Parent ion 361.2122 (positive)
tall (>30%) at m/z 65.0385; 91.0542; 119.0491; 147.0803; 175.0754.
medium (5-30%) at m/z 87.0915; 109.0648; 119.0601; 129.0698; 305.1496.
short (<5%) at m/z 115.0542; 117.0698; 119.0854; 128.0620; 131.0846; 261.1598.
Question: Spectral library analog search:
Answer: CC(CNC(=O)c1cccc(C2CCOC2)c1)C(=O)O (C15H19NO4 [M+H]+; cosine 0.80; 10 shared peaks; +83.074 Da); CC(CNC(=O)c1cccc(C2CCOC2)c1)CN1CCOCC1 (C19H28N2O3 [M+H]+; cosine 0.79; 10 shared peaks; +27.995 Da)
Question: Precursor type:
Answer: [M+H]+
Question: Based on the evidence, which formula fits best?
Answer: C20H28N2O4
Question: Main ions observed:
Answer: 305.1496 C16H21N2O4+, 175.0754 C11H11O2+, 147.0803 C10H11O+, 129.0698 C10H9+, 119.0601 C7H7N2+, 119.0491 C8H7O+, 109.0648 C7H9O+, 91.0542 C7H7+
Question: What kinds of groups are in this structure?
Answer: amide; ketone; carbamate; benzene ring; piperazine
Question: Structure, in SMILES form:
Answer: O=C(CCC(=O)N1CCN(C(=O)OC(C)(C)C)CC1)c1ccc(C)cc1
Question: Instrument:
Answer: Orbitrap ID-X, MSn scans merged into one pseudo-MS2
Question: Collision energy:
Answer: merged NCE 15/20/40/60
